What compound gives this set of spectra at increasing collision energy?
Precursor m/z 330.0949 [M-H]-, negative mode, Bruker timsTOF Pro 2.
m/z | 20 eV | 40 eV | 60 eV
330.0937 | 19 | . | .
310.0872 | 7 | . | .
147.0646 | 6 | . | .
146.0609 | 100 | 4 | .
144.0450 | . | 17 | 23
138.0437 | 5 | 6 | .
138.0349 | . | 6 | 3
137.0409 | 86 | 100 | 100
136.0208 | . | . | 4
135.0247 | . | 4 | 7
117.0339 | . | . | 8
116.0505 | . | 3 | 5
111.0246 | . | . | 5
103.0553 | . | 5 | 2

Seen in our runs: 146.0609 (C9H8NO-) tops the low-energy scan, 137.0409 (C8H6FO-) tops the high-energy scan.
Interpreted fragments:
146.0609 C9H8NO-, 144.0450 C9H6NO-, 137.0409 C8H6FO-
MolecularFormula:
C18H15F2NO3
Structure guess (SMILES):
O=C(O)CC(NC(=O)C1Cc2ccccc21)c1ccc(F)cc1F
Can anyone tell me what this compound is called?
(3R)-3-({bicyclo[4.2.0]octa-1,3,5-trien-7-yl}formamido)-3-(2,4-difluorophenyl)propanoic acid
